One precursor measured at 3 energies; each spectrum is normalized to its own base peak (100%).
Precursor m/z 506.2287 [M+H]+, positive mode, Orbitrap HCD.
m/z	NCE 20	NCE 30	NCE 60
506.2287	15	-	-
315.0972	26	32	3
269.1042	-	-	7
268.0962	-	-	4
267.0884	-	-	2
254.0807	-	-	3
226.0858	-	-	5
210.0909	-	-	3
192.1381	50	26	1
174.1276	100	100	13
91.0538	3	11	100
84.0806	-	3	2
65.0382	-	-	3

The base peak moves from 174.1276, C12H16N+, at the lowest energy to 91.0538, C7H7+, at the highest.
Fragments: 315.0972 C16H15N2O5+; 192.1381 C12H18NO+; 174.1276 C12H16N+; 91.0538 C7H7+
Formula: C28H31N3O6
Smiles: c1ccc(C2C(C(=O)OC)=C(C)NC(C)=C2C(=O)OC2CCCN(Cc3ccccc3)C2)cc1[N+](=O)[O-]
Name: Benidipine
